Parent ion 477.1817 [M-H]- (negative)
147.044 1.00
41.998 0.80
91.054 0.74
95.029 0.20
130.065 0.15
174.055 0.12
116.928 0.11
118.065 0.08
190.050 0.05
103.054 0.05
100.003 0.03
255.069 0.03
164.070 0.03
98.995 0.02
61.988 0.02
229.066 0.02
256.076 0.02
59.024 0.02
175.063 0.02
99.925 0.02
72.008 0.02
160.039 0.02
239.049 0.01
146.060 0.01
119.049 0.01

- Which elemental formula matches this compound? C27H27FN2O5
- For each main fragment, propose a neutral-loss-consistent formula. 147.044 C9H7O2-, 91.054 C7H7-, 41.998 CNO-
- SMILES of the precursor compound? COc1cc2c(cc1OC)C(c1ccc(F)cc1)N(C(=O)NC(Cc1ccccc1)C(=O)O)CC2
- Which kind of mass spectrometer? Orbitrap ID-X
- Energy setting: NCE 60
